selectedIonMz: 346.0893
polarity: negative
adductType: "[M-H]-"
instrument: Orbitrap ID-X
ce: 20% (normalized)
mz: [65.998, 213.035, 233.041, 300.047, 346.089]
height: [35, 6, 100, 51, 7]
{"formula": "C18H15F2NO4", "fragments": "300.047 C16H8F2NO3-; 65.998 C3NO-", "class": "Phenylpropanoids and polyketides > Neoflavonoids", "smiles": "c1cc(F)cc(F)c1C1C(C(=O)OCC)=C(N)Oc2cc(O)ccc21"}
